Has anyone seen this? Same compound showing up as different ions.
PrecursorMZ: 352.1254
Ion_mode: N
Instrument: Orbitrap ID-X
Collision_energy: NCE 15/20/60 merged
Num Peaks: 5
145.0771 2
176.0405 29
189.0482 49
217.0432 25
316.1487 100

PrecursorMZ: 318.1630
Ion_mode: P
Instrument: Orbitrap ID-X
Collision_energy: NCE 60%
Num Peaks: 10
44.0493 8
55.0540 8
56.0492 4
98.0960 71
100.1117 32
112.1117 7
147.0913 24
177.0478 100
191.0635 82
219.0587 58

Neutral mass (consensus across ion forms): 317.1560 from 352.1254 as [M+Cl]-; 317.1557 from 318.1630 as [M+H]+
Question: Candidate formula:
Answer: C17H23N3OS
Question: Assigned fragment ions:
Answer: from the [M+Cl]- precursor, 316.1487 C17H22N3OS-
Question: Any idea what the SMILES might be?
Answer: Cc1cc2nc(SCC(=O)N3CCCCCC3)[nH]c2cc1C
